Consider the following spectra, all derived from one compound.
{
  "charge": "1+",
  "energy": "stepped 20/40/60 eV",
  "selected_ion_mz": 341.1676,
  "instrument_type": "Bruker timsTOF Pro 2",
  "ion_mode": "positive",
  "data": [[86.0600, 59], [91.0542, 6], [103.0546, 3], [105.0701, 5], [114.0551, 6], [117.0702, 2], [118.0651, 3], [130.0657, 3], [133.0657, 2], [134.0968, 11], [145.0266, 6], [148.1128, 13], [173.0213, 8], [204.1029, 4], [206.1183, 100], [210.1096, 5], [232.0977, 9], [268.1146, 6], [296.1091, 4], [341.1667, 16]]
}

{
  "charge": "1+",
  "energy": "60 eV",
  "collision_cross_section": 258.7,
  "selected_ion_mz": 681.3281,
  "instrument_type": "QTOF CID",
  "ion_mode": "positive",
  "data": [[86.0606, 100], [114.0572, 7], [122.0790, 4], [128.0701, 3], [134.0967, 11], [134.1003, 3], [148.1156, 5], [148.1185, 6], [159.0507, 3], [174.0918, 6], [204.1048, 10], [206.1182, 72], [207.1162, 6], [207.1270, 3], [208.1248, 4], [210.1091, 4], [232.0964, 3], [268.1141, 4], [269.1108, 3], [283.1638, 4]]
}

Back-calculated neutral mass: 340.1603 from 341.1676 as [M+H]+, 340.1604 from 681.3281 as [2M+H]+.
FORMULA: C17H22F2N2O3
FRAGMENTS: from the [M+H]+ precursor, 232.0977 C13H14NO3+, 134.0968 C9H12N+, 114.0551 C5H8NO2+, 91.0542 C7H7+, 86.0600 C4H8NO+
SMILES: c1cccc(C2C(C(=O)NCCC(C)(F)F)OCC(=O)N2CC)c1
NAME: (2S,3R)-N-(3,3-difluorobutyl)-4-ethyl-5-oxo-3-phenylmorpholine-2-carboxamide
